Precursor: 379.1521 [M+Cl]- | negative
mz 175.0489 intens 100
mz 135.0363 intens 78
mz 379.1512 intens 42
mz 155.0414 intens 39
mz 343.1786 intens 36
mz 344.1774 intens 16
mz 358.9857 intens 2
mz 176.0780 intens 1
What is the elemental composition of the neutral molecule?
C16H23F3N4O
MS2 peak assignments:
175.0489 C7H6F3N2-, 155.0414 C7H5F2N2-, 135.0363 C7H4FN2-
Which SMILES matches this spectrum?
Cc1cc(NC(=O)NCC2CCCCN(C)C2)cnc1C(F)(F)F
Name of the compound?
3-[5-methyl-6-(trifluoromethyl)pyridin-3-yl]-1-[(1-methylazepan-3-yl)methyl]urea
Which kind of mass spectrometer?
Bruker timsTOF Pro 2
Which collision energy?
20/40/60 eV combined
Collision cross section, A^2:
193.0
